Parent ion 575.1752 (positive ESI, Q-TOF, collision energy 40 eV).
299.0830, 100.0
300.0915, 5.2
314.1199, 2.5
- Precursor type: [2M+Na]+
- Proposed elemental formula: C14H16N2O2S
- how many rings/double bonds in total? 8
